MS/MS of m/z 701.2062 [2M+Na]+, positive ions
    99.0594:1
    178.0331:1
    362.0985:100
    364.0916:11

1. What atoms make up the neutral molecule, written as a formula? C15H21N3O2S2
2. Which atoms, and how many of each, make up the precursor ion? C30H42N6NaO4S4+
3. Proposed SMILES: CN(Cc1nc(C)cs1)S(=O)(=O)c1ccc(C)c(N(C)C)c1
4. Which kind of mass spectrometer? Bruker timsTOF Pro 2
5. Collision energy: 60 eV
6. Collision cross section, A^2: 265.5
